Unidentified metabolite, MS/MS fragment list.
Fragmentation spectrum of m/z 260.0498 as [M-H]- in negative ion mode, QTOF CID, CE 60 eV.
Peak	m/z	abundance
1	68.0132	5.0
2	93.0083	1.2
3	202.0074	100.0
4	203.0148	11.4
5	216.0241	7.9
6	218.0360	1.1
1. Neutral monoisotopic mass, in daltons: 261.0572
2. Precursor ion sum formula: C12H10N3O2S-
3. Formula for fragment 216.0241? C10H6N3OS-
4. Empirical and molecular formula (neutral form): C12H11N3O2S
5. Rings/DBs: 9
6. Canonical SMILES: CC(C)c1csc2nc(-c3ccon3)[nH]c(=O)c12
